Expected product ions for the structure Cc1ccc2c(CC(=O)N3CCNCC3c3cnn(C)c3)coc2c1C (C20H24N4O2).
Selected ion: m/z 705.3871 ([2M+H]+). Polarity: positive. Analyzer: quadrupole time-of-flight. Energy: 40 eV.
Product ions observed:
mz,intensity,formula
150.081,3,
187.075,4,C12H11O2+
230.110,9,
230.117,15,C14H16NO2+
353.199,100,C20H25N4O2+
CCS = 260.4
